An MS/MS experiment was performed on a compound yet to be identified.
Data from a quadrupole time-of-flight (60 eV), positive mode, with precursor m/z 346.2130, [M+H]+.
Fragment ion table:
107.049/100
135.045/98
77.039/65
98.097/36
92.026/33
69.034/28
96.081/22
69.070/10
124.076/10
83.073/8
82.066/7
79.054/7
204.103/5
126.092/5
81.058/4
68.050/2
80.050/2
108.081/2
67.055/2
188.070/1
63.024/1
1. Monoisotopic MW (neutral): 345.2052
2. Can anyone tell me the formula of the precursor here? C19H28N3O3+
3. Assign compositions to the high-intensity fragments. 135.045 C8H7O2+; 107.049 C7H7O+; 98.097 C6H12N+; 77.039 C6H5+; 69.034 C4H5O+
4. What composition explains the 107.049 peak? C7H7O+
5. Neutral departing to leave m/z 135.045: C11H21N3O
6. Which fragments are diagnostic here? 135.045 = methylenedioxybenzyl or methoxybenzoyl, 77.039 = phenyl
7. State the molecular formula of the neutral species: C19H27N3O3
8. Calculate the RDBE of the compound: 8
9. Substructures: amide; methoxy; tertiary amine; benzene ring; piperazine; pyrrolidine
10. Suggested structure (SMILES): COc1cccc(C(=O)N2CCN(C(=O)C3CCN(C)C3C)CC2)c1
11. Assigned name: rac-1-[(2R,3R)-1,2-dimethylpyrrolidine-3-carbonyl]-4-(3-methoxybenzoyl)piperazine
